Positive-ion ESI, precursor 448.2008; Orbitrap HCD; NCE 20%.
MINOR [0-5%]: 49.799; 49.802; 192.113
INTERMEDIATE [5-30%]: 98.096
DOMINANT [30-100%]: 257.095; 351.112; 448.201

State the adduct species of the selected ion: [M+H]+. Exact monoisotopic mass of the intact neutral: 447.1940. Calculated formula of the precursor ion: C21H30N5O4S+. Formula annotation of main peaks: 257.095 C11H17N2O3S+; 98.096 C6H12N+. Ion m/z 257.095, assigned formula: C11H17N2O3S+. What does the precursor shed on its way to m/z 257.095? C10H13N3O. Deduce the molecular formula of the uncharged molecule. C21H29N5O4S. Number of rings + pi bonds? 10. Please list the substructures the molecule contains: sulfonamide, piperidine, imidazole. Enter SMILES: Cc1noc(C)c1S(=O)(=O)N1CCC(COc2ccc3nc(C(C)(C)C)cn3n2)CC1.
